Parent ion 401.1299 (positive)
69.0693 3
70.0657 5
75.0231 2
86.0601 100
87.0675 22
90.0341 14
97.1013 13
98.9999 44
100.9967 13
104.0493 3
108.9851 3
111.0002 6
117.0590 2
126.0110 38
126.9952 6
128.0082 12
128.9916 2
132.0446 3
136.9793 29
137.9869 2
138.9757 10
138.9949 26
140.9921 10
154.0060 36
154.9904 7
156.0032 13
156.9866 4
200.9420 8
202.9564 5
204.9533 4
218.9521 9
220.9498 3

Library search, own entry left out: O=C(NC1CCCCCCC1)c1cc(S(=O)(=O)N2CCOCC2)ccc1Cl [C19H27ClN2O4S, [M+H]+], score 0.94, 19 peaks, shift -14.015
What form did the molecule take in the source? [M+H]+
What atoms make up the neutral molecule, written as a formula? C18H25ClN2O4S
Loss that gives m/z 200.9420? C11H24N2O
Putative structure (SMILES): CC1CCCCC1NC(=O)c1cc(S(=O)(=O)N2CCOCC2)ccc1Cl
MS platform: Bruker timsTOF Pro 2
Which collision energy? 60 eV
CCS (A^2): 196.7
